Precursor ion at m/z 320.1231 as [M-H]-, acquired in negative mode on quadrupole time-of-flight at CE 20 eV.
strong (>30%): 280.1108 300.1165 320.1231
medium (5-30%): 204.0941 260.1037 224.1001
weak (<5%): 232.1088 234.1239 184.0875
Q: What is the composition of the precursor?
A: C13H17F3N3O3-
Q: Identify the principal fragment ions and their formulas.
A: 300.1165 C13H16F2N3O3-; 280.1108 C13H15FN3O3-; 260.1037 C13H14N3O3-
Q: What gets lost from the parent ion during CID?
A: FH (hydrogen fluoride) to 300.1165
Q: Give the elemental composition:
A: C13H18F3N3O3
Q: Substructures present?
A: carboxylic acid; methoxy; tertiary amine; pyrrolidine; imidazole; trifluoromethyl
Q: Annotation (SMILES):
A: COCC1(C(=O)O)CCCN1Cc1nccn1CC(F)(F)F
